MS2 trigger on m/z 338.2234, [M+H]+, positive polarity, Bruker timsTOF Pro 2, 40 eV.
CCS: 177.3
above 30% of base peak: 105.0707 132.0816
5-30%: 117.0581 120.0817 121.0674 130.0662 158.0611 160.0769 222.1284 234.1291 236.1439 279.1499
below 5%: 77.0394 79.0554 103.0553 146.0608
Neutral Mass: 337.2154
Candidate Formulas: C13H29ClFN7 (+1.3 ppm), C21H27N3O (+2.1 ppm), C19H32NO2P (-2.8 ppm), C16H27F4N3 (+6.0 ppm), C18H31N3OS (-7.9 ppm); 17 CHNOPSFCl formulas within 10 ppm
Formula: C21H27N3O
Precursor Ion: C21H28N3O+
Diagnostic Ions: 77.0394 = phenyl
Smiles: CCN(C)Cc1cccc(CNC(=O)C2CCCc3cccnc32)c1
Name: N-[(3-{[ethyl(methyl)amino]methyl}phenyl)methyl]-5,6,7,8-tetrahydroquinoline-8-carboxamide
